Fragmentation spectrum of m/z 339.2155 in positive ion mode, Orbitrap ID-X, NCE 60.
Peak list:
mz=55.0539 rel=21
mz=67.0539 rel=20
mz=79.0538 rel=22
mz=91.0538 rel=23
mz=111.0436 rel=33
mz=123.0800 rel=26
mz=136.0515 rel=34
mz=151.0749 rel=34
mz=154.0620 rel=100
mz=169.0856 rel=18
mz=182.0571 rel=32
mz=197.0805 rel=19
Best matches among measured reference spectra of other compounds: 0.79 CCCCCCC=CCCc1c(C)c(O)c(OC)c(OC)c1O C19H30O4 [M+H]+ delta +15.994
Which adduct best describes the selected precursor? [M+H]+
Possible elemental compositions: C14H31ClN4O3 (-0.7 ppm), C13H23FN10 (-2.6 ppm), C19H30O5 (-3.3 ppm); 11 CHNOPSFCl formulas within 5 ppm
Formula: C19H30O5
Annotate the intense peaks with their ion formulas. 154.0620 C8H10O3+; 151.0749 C9H11O2+; 136.0515 C8H8O2+
Rings/DBs: 5
Is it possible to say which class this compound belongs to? Prenol lipids / Quinone and hydroquinone lipids
Top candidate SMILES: COC1=C(OC)C(=O)C(CCCCCCCCCCO)=C(C)C1=O
Chemical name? idebenone
